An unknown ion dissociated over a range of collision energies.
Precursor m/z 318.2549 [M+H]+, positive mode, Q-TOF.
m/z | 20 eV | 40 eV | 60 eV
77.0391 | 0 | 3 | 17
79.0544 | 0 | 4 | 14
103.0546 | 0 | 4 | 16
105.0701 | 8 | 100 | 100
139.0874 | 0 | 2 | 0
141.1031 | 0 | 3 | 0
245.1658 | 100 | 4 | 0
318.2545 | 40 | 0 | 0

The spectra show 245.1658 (C15H21N2O+) as the strongest signal at low energy, with 105.0701 (C8H9+) taking its place at high energy.
Fragments	245.1658 C15H21N2O+; 105.0701 C8H9+; 103.0546 C8H7+; 79.0544 C6H7+; 77.0391 C6H5+
Formula	C19H31N3O
Smiles	c1cc(C)ccc1CN1CCC(CNC(=O)N(C)C(C)C)CC1
Name	3-methyl-1-({1-[(4-methylphenyl)methyl]piperidin-4-yl}methyl)-3-(propan-2-yl)urea
